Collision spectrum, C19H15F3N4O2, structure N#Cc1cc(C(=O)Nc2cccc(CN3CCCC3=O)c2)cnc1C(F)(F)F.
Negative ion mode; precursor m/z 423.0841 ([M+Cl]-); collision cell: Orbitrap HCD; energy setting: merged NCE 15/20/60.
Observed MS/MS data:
76.0191 16
171.0180 100 C7H2F3N2-
387.1085 71 C19H14F3N4O2-
